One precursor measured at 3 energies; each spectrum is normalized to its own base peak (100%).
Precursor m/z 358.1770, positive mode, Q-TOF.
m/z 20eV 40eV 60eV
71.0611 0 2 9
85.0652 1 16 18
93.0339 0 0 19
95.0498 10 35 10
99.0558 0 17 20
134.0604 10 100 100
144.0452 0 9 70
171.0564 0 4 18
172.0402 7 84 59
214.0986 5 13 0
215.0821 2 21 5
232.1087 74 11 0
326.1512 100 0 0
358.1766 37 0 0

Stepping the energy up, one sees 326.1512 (C18H20N3O3+) lose its lead to 134.0604 (C8H8NO+).
How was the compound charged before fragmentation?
[M+H]+
Fragment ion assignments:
326.1512 C18H20N3O3+, 232.1087 C12H14N3O2+, 215.0821 C12H11N2O2+, 214.0986 C12H12N3O+, 172.0402 C10H6NO2+, 171.0564 C10H7N2O+, 144.0452 C9H6NO+, 134.0604 C8H8NO+
State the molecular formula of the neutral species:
C19H23N3O4
Deduced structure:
COC1(CC(=O)N2CCNC(=O)C2Cc2nc3ccccc3o2)CCC1
